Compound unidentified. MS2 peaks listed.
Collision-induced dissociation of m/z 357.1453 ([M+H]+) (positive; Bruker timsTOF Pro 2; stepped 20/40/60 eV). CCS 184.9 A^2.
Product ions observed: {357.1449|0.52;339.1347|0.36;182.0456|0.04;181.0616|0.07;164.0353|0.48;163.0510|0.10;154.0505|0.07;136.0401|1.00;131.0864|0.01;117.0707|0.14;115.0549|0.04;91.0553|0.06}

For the [M+H]+ case the neutral comes to 357.1453 - 1.0073 = 356.1380 Da.
Candidates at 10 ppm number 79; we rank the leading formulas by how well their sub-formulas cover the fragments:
C12H20N8O3S +0.3 ppm, 100%
C19H20N2O5 +2.3 ppm, 100%
C14H21ClN6O3 +4.7 ppm, 100%
Fragment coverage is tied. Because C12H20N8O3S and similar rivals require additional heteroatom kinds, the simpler C19H20N2O5 is chosen (+2.3 ppm; RDBE 11).
The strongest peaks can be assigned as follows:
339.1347 C19H19N2O4+, loss of water (H2O)
181.0616 C8H9N2O3+, loss of C11H12O2
164.0353 C8H6NO3+, loss of C11H15NO2
163.0510 C8H7N2O2+, loss of C11H14O3
136.0401 C7H6NO2+, loss of C12H15NO3
117.0707 C9H9+, loss of C10H12N2O5
115.0549 C9H7+, loss of C10H14N2O5
91.0553 C7H7+, loss of C12H14N2O5; benzyl/tropylium
Record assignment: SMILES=O=C(O)CCC(Cc1ccccc1)NC(=O)c1cc2c(cn1)OCCO2; formula=C19H20N2O5
